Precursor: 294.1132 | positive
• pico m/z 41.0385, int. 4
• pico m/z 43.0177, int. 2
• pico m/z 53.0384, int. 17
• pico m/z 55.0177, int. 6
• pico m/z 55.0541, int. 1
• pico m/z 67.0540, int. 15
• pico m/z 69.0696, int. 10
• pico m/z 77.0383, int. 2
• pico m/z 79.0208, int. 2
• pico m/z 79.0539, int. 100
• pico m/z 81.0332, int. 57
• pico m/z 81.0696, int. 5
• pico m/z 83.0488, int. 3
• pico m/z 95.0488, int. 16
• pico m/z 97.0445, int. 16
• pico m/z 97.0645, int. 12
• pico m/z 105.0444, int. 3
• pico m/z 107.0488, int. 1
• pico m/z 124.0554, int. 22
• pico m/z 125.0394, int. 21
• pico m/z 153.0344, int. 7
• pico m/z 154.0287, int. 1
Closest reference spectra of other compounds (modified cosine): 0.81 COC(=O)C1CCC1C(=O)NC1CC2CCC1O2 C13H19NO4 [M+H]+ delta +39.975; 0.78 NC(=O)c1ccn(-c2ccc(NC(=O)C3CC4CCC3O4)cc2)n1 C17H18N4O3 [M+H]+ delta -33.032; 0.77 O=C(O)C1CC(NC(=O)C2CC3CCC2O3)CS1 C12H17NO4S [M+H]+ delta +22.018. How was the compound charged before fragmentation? [M+H]+. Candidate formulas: C11H15N7OS (+0.2 ppm), C15H16FNO4 (-1.4 ppm), C10H17ClFN5O2 (+1.5 ppm), C7H18ClF2N5O3 (-2.4 ppm), C10H19F4NO2S (-4.6 ppm); 16 CHNOPSFCl formulas within 5 ppm. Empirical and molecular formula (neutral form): C15H16FNO4. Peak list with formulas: 125.0394 C7H6FO+; 124.0554 C7H7FN+; 97.0445 C6H6F+; 95.0488 C6H7O+; 81.0332 C5H5O+; 79.0539 C6H7+; 67.0540 C5H7+; 53.0384 C4H5+. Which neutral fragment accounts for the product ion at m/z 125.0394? C8H11NO3. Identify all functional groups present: carboxylic acid, amide, benzene ring, aryl fluoride. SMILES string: O=C(O)C(NC(=O)C1CC2CCC1O2)c1ccccc1F. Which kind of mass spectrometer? Orbitrap ID-X. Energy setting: NCE 60%.
